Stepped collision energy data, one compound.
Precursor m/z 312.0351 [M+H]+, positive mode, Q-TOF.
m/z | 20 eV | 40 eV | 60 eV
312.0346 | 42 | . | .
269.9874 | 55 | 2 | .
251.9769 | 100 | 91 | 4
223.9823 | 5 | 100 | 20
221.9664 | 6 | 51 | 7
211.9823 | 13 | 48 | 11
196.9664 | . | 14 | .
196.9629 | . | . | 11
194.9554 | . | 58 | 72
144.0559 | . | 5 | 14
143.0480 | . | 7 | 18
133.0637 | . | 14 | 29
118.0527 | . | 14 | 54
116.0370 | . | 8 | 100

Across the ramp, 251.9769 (C9H7BrN3O+) is the base peak at the low end and 116.0370 (C7H4N2+) at the high end.
formula: C12H14BrN3O2
smiles: CC(C)OCC(=O)Nc1cc(Br)c2cc[nH]c2n1
